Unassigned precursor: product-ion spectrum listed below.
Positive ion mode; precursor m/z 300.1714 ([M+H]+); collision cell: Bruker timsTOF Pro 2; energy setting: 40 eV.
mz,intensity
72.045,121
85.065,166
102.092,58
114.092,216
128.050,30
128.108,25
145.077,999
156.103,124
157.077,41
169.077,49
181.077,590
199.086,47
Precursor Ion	C17H22N3O2+
Fragments	181.077 C12H9N2+, 145.077 C9H9N2+, 114.092 C6H12NO+
Formula	C17H21N3O2
Rdbe	9
Smiles	CC(C)(C)C(=O)NCCC(=O)Nc1cccc2cccnc12
